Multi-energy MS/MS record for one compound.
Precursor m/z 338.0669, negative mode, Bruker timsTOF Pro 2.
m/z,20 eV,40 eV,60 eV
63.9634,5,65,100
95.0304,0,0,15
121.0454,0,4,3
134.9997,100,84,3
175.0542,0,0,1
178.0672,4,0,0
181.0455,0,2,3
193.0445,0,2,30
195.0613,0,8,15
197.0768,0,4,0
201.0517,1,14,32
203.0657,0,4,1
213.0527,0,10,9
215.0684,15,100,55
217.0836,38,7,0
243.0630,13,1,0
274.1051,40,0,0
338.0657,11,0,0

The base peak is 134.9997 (C3H5NO3S-) when the collision energy is low and 63.9634 (O2S-) when it is high.
{"adduct": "[M-H]-", "fragments": "201.0517 C13H7F2-; 134.9997 C3H5NO3S-; 95.0304 C6H4F-; 63.9634 O2S-", "formula": "C16H15F2NO3S", "smiles": "CNC(=O)CS(=O)(=O)C(c1ccc(F)cc1)c1ccc(F)cc1", "name": "2-[bis(4-fluorophenyl)methanesulfonyl]-N-methylacetamide"}
